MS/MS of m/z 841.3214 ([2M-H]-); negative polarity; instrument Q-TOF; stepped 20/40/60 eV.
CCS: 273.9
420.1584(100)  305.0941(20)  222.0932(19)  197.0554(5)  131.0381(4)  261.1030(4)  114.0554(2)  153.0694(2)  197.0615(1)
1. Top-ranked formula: C23H23N3O5
2. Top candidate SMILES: O=C(O)C1CCCN1C(=O)CNC(=O)C1c2ccccc2C(=O)N1Cc1ccccc1
3. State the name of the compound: 1-{2-[(2-benzyl-3-oxo-2,3-dihydro-1H-isoindol-1-yl)formamido]acetyl}pyrrolidine-2-carboxylic acid
